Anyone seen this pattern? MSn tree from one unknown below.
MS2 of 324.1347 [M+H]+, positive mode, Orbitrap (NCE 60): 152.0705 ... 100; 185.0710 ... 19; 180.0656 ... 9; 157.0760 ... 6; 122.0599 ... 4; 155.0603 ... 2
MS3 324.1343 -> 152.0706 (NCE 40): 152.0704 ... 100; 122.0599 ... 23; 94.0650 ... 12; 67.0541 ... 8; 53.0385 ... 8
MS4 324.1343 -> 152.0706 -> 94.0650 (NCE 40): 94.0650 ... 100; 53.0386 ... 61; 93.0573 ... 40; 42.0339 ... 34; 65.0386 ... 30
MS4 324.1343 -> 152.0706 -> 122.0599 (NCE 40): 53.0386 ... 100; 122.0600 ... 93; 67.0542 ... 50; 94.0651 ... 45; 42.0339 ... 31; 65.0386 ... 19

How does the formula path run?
C18H18N3O3+ -(C10H8N2O)-> C8H10NO2+ -(C2H2O2)-> C6H8N+
C18H18N3O3+ -(C10H8N2O)-> C8H10NO2+ -(CH2O)-> C7H8NO+
formula	C18H17N3O3
smiles	Cc1cc(=O)c(OCC(=O)Nc2cccc3cccnc23)cn1C
